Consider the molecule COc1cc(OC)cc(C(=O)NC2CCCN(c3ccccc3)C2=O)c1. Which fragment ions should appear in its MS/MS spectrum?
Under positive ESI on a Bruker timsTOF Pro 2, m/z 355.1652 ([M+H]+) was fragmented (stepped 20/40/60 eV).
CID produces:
(77.039, 161)[C6H5+]  (107.049, 97)[C7H7O+]  (122.037, 435)[C7H6O2+]  (137.060, 389)[C8H9O2+]  (146.097, 201)[C10H12N+]  (165.055, 1000)[C9H9O3+]  (337.155, 231)[C20H21N2O3+]  (355.166, 388)[C20H23N2O4+]
Ion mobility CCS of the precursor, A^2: 190.9
